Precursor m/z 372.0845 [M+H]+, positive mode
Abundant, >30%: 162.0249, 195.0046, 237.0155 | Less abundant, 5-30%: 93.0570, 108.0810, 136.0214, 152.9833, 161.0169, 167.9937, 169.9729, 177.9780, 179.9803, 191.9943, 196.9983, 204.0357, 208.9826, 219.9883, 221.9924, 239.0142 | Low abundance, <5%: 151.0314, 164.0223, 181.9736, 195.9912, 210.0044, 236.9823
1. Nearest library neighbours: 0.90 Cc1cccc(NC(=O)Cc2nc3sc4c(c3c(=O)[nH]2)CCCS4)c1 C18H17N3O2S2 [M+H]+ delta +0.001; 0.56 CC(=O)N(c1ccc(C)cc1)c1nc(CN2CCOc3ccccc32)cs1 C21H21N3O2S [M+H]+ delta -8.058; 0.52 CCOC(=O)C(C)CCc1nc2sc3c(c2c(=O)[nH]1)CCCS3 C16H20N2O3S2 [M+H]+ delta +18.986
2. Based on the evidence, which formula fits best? C18H17N3O2S2
3. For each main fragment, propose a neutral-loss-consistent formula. 237.0155 C10H9N2OS2+; 221.9924 C9H6N2OS2+; 219.9883 C10H6NOS2+; 204.0357 C10H8N2OS+; 195.0046 C8H7N2S2+; 179.9803 C7H4N2S2+; 162.0249 C8H6N2S+; 161.0169 C8H5N2S+
4. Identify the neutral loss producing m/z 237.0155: C8H9NO
5. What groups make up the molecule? amide; thioether; benzene ring; thiophene; pyrimidine
6. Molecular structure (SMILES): Cc1ccc(NC(=O)Cc2nc3sc4c(c3c(=O)[nH]2)CCCS4)cc1
7. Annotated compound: N-(4-methylphenyl)-2-{3-oxo-8,10-dithia-4,6-diazatricyclo[7.4.0.0,2,7]trideca-1(9),2(7),5-trien-5-yl}acetamide
8. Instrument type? Bruker timsTOF Pro 2
9. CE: 60 eV
10. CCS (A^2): 191.4
